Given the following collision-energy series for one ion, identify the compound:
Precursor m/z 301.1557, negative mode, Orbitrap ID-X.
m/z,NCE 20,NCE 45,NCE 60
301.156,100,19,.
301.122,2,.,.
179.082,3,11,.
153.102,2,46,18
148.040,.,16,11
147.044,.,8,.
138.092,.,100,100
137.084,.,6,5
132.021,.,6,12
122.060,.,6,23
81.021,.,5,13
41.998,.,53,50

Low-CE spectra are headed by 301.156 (C17H21N2O3-); high-CE spectra are headed by 138.092 (C8H12NO-).
adduct	[M-H]-
fragments	179.082 C9H11N2O2-, 153.102 C8H13N2O-, 148.040 C8H6NO2-, 138.092 C8H12NO-, 132.021 C8H4O2-, 122.060 C7H8NO-, 81.021 C4H3NO-, 41.998 CNO-
formula	C17H22N2O3
smiles	COc1ccc(CC(=O)NNC2=CC(=O)CC(C)(C)C2)cc1
